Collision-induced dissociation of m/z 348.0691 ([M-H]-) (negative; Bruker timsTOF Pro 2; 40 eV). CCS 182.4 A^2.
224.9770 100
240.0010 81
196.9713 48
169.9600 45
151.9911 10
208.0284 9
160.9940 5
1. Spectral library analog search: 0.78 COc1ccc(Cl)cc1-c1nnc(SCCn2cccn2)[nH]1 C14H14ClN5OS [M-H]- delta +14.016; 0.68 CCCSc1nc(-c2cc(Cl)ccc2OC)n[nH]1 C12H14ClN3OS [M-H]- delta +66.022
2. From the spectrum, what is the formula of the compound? C15H16ClN5OS
3. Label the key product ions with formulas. 240.0010 C9H7ClN3OS-, 224.9770 C8H4ClN3OS-, 208.0284 C9H7ClN3O-
4. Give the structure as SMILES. COc1ccc(Cl)cc1-c1nnc(SCCc2ccnn2C)[nH]1
